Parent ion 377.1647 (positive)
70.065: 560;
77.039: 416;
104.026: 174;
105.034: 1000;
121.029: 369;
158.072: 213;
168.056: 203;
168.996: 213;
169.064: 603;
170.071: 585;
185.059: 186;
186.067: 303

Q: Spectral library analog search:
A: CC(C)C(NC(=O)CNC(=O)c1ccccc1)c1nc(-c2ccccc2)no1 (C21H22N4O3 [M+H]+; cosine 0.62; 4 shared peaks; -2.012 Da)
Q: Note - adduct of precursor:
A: [M+H]+
Q: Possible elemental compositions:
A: C18H24N4O3S (+1.4 ppm), C15H22F2N4O5 (+4.2 ppm), C23H24N2OS (-9.3 ppm); 96 CHNOPSFCl formulas within 10 ppm
Q: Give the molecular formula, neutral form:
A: C18H24N4O3S
Q: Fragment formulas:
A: 186.067 C10H8N3O+; 170.071 C10H8N3+; 105.034 C7H5O+; 77.039 C6H5+; 70.065 C4H8N+
Q: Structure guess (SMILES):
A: CCC(C)n1nccc1NC(=O)c1cccc(S(=O)(=O)N2CCCC2)c1
Q: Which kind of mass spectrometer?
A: Bruker timsTOF Pro 2
Q: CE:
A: 60 eV
Q: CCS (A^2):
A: 195.3
